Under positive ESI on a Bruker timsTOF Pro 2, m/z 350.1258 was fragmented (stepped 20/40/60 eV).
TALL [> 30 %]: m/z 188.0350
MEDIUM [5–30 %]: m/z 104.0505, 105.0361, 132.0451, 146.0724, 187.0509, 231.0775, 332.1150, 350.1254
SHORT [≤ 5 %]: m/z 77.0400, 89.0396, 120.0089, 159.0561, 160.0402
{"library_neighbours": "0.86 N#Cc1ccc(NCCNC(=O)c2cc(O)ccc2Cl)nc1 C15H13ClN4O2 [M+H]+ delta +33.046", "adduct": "[M+H]+", "neutral_mass": "349.1175", "formula": "C18H15N5O3", "fragments": "332.1150 C18H14N5O2+, 231.0775 C12H11N2O3+, 188.0350 C10H6NO3+, 187.0509 C10H7N2O2+, 146.0724 C8H8N3+", "neutral_losses": "H2O (water) to 332.1150", "smiles": "N#Cc1cccnc1NCCNC(=O)c1ccc(-c2ccco2)[nH]c1=O"}
